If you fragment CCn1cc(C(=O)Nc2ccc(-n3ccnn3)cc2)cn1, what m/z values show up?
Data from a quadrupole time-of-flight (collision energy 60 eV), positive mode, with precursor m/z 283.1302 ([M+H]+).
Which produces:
BIG PEAKS [> 30 %]: [95.024 [C4H3N2O+]]
MID-SIZE PEAKS [5–30 %]: [77.038 [C6H5+]	104.050 [C7H6N+]	106.065	123.056 [C6H7N2O+]	131.060]
SMALL PEAKS [≤ 5 %]: [89.038	116.050	117.058	132.068	133.064	161.083 [C8H9N4+]]
